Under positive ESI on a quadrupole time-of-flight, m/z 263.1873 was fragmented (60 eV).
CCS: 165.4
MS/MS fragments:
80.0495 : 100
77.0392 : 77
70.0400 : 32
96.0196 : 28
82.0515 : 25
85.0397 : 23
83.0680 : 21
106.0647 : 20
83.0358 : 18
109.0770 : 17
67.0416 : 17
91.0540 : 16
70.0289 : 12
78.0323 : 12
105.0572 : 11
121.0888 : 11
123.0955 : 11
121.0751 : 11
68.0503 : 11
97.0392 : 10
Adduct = [M+H]+
Neutral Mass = 262.1794
Formula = C14H22N4O
Rdbe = 6
Groups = amide
Smiles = C1CC1CN(CC1CCC1)C(=O)c1cnnn1CC
